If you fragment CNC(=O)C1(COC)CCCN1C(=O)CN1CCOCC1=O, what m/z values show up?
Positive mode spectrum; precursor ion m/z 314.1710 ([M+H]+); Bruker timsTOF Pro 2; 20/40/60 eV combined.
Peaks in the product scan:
s (>30%): m/z 86.061 [C4H8NO+]; 114.056 [C5H8NO2+]; 114.092 [C6H12NO+]; 142.051 [C6H8NO3+]; 173.129 [C8H17N2O2+]; 282.145 [C13H20N3O4+]
m (5-30%): m/z 82.066 [C5H8N+]; 255.135 [C12H19N2O4+]; 314.172 [C14H24N3O5+]
w (<5%): m/z 141.103 [C7H13N2O+]
